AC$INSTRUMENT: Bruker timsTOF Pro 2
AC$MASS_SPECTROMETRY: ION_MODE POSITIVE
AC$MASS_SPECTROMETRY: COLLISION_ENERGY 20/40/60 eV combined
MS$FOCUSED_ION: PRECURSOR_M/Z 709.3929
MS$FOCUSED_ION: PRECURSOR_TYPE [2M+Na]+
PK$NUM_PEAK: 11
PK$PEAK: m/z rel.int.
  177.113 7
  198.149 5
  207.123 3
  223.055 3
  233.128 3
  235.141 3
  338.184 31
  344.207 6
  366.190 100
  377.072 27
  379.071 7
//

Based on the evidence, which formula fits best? C18H25N5O2. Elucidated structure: O=C(CCCn1nnc(-c2ccccc2)n1)N1CCCC(CO)CC1.
